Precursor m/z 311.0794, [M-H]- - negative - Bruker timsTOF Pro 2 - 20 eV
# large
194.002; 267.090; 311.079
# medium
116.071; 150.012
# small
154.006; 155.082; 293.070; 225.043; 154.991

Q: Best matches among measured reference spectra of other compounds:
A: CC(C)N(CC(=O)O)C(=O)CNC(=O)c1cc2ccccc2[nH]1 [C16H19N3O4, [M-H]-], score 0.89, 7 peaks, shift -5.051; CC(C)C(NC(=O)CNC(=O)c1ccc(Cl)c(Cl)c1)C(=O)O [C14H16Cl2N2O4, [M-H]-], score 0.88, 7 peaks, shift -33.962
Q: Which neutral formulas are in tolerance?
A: C14H17ClN2O4 (-3.2 ppm), C11H17FO9 (+3.3 ppm), C11H20O8S (-3.9 ppm), C14H23Cl2FS (-4.7 ppm), C10H13ClN8O2 (+5.4 ppm); 56 CHNOPSFCl formulas within 10 ppm
Q: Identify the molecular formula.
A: C14H17ClN2O4
Q: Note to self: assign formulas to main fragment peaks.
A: 267.090 C13H16ClN2O2-, 194.002 C9H5ClNO2-, 154.006 C7H5ClNO-, 150.012 C8H5ClN-, 116.071 C5H10NO2-
Q: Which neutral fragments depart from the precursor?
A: CO2 (carbon dioxide) to 267.090
Q: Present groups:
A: carboxylic acid; amide; benzene ring; aryl chloride
Q: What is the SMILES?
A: c1(Cl)cccc(C(=O)NCC(=O)N(CC(=O)O)C(C)C)c1
Q: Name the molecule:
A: 2-{2-[(3-chlorophenyl)formamido]-N-(propan-2-yl)acetamido}acetic acid
